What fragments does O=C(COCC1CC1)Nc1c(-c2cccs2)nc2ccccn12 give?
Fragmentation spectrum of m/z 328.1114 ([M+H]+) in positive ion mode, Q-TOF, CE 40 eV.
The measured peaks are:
Dominant (30-100%):
228.060 [C12H10N3S+]
Intermediate (5-30%):
201.048 [C11H9N2S+], 274.065 [C13H12N3O2S+], 242.039 [C12H8N3OS+], 189.049, 215.051, 200.041 [C11H8N2S+], 216.059 [C11H10N3S+], 230.056, 78.034
Minor (0-5%):
195.078, 105.045
